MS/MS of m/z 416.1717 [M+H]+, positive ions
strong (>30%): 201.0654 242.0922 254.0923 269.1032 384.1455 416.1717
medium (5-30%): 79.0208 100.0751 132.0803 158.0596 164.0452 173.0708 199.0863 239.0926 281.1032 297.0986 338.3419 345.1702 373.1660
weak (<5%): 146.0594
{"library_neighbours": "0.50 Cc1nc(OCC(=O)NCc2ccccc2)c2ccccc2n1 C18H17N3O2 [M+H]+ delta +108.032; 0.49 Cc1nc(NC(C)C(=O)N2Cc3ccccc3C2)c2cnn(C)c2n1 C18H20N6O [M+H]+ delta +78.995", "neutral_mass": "415.1644", "candidate_formulas": "C23H21N5O3 (0.0 ppm), C16H26F4N3O3P (-0.9 ppm), C20H28ClF2N3S (-3.9 ppm), C22H26ClN3O3 (-4.4 ppm); 63 CHNOPSFCl formulas within 5 ppm", "formula": "C23H21N5O3", "smiles": "COCc1cc2nn(CC(=O)N3CCc4ccccc43)c(=O)n2c(-c2ccccc2)n1", "instrument": "Orbitrap ID-X", "collision_energy": "20% (normalized)"}
